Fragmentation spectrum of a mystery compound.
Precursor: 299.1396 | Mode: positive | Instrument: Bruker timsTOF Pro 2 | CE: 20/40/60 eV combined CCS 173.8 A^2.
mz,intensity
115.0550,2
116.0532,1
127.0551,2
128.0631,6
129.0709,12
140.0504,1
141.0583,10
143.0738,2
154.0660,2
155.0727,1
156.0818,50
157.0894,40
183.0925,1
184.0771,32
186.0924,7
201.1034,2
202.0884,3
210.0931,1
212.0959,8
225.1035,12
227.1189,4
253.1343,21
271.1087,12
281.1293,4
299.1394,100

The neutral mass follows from [M+H]+ as 299.1396 - 1.0073 = 298.1323 Da.
Within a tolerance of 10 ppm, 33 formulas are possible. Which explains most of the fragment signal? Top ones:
C17H18N2O3 +1.9 ppm, 99%
C11H19N6O2P +5.4 ppm, 98%
C10H15FN8O2 +7.1 ppm, 98%
The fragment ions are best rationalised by C17H18N2O3 (delta +1.9 ppm, RDBE 10).
Consistent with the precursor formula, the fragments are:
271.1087 C15H15N2O3+, loss of ethylene (C2H4)
253.1343 C16H17N2O+, loss of formic acid (or H2O + CO) (CH2O2)
225.1035 C14H13N2O+, loss of C3H6O2
184.0771 C12H10NO+, loss of C5H9NO2
157.0894 C11H11N+, loss of C6H8NO3
156.0818 C11H10N+, loss of C6H9NO3
141.0583 C10H7N+, loss of C7H12NO3
Substructures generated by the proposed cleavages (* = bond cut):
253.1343 *C1(NC(=O)c2cc3cc(C)ccc3nc2C)CCC1
184.0771 *C(=O)c1cc2cc(C)ccc2nc1C
157.0894 *c1cc2cc(C)ccc2nc1C
156.0818 *c1cc2cc(C)ccc2nc1C
In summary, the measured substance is Cc1ccc2nc(C)c(C(=O)NC3(C(=O)O)CCC3)cc2c1, of composition C17H18N2O3.
